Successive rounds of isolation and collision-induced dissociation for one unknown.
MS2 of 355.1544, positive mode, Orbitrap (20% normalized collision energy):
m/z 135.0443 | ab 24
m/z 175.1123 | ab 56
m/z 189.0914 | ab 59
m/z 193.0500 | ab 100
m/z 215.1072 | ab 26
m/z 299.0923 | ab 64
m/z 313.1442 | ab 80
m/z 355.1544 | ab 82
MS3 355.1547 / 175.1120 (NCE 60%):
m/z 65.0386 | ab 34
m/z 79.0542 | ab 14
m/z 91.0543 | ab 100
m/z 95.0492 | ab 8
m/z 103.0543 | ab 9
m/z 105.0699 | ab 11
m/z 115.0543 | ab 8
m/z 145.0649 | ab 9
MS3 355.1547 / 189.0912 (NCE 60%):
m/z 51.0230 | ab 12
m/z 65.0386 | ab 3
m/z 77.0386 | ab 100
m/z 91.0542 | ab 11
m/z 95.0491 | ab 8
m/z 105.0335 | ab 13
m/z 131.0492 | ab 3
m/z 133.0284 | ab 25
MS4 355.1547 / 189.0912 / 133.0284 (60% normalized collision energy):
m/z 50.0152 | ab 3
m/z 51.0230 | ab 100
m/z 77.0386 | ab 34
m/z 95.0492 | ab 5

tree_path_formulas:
C21H23O5+, minus C9H8O4 gives C12H15O+
C21H23O5+, minus C9H10O3 gives C12H13O2+, minus C4H8 gives C8H5O2+
1. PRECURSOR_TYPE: [M+H]+
2. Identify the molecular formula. C21H22O5
3. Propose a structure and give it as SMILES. COc1c(C=CC(=O)c2ccc(O)c(CC=C(C)C)c2)ccc(O)c1O
4. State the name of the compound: Licochalcone D
